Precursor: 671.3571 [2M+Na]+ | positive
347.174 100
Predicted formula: C20H24N2O2. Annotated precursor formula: C40H48N4NaO4+. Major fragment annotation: 347.174 C20H24N2NaO2+. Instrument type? Bruker timsTOF Pro 2. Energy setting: 20 eV. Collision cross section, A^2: 281.9.
